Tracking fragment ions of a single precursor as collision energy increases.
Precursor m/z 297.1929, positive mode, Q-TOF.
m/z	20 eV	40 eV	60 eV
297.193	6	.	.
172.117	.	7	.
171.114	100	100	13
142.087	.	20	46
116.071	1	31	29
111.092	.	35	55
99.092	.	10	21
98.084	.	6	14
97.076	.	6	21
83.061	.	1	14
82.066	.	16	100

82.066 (C5H8N+) becomes the base peak at high energy, while 171.114 (C8H15N2O2+) holds that role at low energy.
Q: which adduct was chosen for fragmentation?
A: [M+H]+
Q: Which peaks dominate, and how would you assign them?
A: 171.114 C8H15N2O2+; 142.087 C7H12NO2+; 116.071 C5H10NO2+; 111.092 C6H11N2+; 99.092 C5H11N2+; 98.084 C5H10N2+; 97.076 C5H9N2+; 83.061 C4H7N2+
Q: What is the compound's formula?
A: C14H24N4O3
Q: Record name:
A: 1-{4-[(5-tert-butyl-1,3,4-oxadiazol-2-yl)methyl]piperazin-1-yl}-2-methoxyethan-1-one
Q: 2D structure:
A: COCC(=O)N1CCN(Cc2nnc(C(C)(C)C)o2)CC1
